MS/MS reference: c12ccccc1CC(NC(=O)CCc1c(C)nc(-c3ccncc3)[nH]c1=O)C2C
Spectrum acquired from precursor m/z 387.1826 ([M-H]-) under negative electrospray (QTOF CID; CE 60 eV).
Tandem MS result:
186.068 16 <C10H8N3O->, 198.068 45 <C11H8N3O->, 199.075 72, 210.067 3 <C12H8N3O->, 212.083 100 <C12H10N3O->, 214.098 2 <C12H12N3O->, 225.055 25 <C12H7N3O2->, 237.078 5 <C13H9N4O->, 238.060 2 <C13H8N3O2->, 239.094 3 <C13H11N4O->, 240.078 13 <C13H10N3O2->
CCS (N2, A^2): 199.5
